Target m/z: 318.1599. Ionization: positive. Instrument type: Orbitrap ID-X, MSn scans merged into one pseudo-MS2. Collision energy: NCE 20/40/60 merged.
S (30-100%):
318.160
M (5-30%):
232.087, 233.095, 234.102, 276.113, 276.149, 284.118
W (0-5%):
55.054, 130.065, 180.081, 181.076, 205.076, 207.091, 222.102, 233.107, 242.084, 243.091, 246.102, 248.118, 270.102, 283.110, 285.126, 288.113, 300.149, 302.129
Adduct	[M+H]+
Formula	C20H19N3O
Smiles	CC1(C)CC(=O)c2c(nn(-c3ccccc3)c2-c2cccnc2)C1
